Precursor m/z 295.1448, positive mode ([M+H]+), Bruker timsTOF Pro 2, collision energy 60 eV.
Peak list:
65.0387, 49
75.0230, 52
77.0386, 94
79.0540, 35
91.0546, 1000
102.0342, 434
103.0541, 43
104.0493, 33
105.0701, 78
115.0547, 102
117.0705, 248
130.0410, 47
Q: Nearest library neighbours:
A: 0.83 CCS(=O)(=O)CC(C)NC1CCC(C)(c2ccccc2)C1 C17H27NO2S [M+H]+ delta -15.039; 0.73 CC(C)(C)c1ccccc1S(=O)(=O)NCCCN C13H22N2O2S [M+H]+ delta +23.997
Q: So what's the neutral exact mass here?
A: 294.1368
Q: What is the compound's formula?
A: C18H18N2O2
Q: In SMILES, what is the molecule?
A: N#Cc1cccc(OCC(=O)NCCCc2ccccc2)c1
